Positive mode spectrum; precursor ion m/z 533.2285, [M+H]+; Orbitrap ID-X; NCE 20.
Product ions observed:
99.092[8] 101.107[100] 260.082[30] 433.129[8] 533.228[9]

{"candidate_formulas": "C24H33FN8OS2 (+1.8 ppm), C21H38ClFN2O10 (+2.5 ppm), C27H39ClF2O4S (-2.5 ppm), C29H27F3N6O (+2.6 ppm), C17H36F4N4O8S (+4.2 ppm); 202 CHNOPSFCl formulas within 5 ppm", "formula": "C29H27F3N6O", "fragments": "433.129 C24H16F3N4O+; 260.082 C16H10N3O+; 101.107 C5H13N2+; 99.092 C5H11N2+", "class": "Benzene and substituted derivatives / Anilides", "groups": "amide, tertiary amine, benzene ring, piperazine, pyrazole, pyrimidine, trifluoromethyl", "smiles": "Cc1ccc(C(=O)Nc2ccc(CN3CCN(C)CC3)c(C(F)(F)F)c2)cc1C#Cc1cnc2ccnn2c1"}
